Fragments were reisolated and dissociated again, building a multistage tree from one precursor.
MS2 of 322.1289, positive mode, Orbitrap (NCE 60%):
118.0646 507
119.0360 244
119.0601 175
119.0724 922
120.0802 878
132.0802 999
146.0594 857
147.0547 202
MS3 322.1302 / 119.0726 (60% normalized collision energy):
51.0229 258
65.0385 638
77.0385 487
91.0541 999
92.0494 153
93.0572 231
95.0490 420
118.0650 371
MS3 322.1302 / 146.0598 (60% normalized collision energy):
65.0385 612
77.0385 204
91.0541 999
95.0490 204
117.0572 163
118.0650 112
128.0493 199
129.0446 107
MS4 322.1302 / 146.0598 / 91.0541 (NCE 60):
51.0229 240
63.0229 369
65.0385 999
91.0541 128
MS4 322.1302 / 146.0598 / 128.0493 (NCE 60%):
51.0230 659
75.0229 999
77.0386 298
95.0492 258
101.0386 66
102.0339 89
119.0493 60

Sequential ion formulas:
C17H16N5O2+, minus C9H7N4O2 gives C8H9N+
C17H16N5O2+, minus C8H8N4O gives C9H8NO+, minus C2HNO gives C7H7+
C17H16N5O2+, minus C8H8N4O gives C9H8NO+, minus H2O gives C9H6N+
- Name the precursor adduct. [M+H]+
- Based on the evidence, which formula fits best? C17H15N5O2
- Structure, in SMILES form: c12ccccc1N(C(=O)Cn1nnn(-c3ccccc3)c1=O)CC2
